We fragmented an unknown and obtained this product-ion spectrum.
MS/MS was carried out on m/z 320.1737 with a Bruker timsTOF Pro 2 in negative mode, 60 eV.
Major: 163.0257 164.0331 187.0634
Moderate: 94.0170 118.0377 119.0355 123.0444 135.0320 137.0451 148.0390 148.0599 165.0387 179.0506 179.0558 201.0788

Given [M-H]-, one obtains M = 320.1737 + 1.0073 = 321.1810 Da.
A 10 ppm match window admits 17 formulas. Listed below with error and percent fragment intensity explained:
C15H23N5O3 +2.8 ppm, 92%
C15H31NO2S2 +4.2 ppm, 73%
C9H24N9O2P +6.0 ppm, 48%
C14H27NO7 +6.9 ppm, 63%
Fragment-based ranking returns C15H23N5O3; error = +2.8 ppm, RDBE = 7.
Major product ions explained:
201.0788 C10H9N4O-, loss of C5H13NO2
187.0634 C9H7N4O-, loss of C6H15NO2
179.0558 C7H7N4O2-, loss of C8H15NO
123.0444 C7H7O2-, loss of C8H15N5O
The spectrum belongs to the C15H23N5O3 compound COc1ncnc(N(C)C)c1NC(=O)C1CCCN(C(C)=O)C1.
